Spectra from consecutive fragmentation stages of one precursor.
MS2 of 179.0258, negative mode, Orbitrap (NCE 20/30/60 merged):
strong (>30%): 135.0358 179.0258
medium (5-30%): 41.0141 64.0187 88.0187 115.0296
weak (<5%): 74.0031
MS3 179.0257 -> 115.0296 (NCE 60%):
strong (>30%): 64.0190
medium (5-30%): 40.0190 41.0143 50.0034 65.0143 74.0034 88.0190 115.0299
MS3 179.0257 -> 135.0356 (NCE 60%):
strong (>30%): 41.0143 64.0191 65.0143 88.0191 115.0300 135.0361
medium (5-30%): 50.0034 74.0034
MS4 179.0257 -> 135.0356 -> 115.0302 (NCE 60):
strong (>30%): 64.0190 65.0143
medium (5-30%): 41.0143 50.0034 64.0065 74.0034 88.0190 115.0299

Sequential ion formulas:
C8H4FN2O2- -(CHFO2)-> C7H3N2-
C8H4FN2O2- -(CO2)-> C7H4FN2- -(FH)-> C7H3N2-
adduct	[M-H]-
formula	C8H5FN2O2
smiles	O=C(O)c1cc(F)cc2[nH]cnc12
